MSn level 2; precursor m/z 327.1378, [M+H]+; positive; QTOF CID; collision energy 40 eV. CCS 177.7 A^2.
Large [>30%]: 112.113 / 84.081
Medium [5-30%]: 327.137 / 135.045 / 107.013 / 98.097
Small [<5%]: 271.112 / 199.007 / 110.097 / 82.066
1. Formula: C15H22N2O4S
2. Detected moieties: tertiary amine, sulfonamide, benzene ring, piperidine
3. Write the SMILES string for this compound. CCN1CCCC(NS(=O)(=O)c2cccc3c2OCCO3)C1
